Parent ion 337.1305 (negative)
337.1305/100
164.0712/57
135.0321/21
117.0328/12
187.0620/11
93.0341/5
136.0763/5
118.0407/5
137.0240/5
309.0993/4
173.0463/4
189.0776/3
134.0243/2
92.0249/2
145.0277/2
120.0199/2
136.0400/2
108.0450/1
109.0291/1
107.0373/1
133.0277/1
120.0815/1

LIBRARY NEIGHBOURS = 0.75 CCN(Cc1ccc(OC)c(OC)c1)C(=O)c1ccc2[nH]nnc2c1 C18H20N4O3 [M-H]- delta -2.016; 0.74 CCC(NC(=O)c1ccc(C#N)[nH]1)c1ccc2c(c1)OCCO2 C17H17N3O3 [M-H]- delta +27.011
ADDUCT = [M-H]-
CANDIDATE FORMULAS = C18H18N4O3 (-0.3 ppm), C15H22ClF3N2O (+1.5 ppm), C11H18N10OS (-2.4 ppm); 27 CHNOPSFCl formulas within 5 ppm
FORMULA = C18H18N4O3
PRECURSOR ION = C18H17N4O3-
SMILES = CCN(Cc1ccc2c(c1)OCCO2)C(=O)c1cnc2nc[nH]c2c1
INSTRUMENT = Orbitrap ID-X
COLLISION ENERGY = stepped or merged NCE 20/45/60
